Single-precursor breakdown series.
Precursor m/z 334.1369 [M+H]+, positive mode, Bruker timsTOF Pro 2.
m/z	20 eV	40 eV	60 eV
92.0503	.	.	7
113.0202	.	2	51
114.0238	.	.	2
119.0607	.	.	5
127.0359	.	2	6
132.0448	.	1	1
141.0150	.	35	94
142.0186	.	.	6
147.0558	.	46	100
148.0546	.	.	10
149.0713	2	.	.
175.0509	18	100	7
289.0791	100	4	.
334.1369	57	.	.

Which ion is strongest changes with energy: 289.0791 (C15H11F2N2O2+) at the low end, 147.0558 (C8H7N2O+) at the high end.
Q: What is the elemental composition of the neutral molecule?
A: C17H17F2N3O2
Q: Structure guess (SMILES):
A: CN(C)Cc1ccc(C(N)=O)cc1NC(=O)c1cc(F)ccc1F
